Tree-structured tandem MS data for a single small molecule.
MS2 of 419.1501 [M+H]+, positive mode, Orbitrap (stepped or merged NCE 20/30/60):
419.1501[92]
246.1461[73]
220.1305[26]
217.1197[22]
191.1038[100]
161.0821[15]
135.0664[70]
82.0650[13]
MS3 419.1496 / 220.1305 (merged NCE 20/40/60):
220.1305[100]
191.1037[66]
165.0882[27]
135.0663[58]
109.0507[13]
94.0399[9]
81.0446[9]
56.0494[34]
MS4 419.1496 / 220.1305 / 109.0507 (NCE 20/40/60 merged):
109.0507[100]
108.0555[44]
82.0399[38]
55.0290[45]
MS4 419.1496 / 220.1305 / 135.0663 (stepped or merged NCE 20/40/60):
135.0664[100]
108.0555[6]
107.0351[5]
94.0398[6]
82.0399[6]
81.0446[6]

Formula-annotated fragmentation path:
C18H21ClFN8O+, minus C9H7ClFNO gives C9H14N7+
FORMULA: C18H20ClFN8O
SMILES: CCn1nnc2c(N3CCN(CC(=O)Nc4ccc(F)c(Cl)c4)CC3)ncnc21
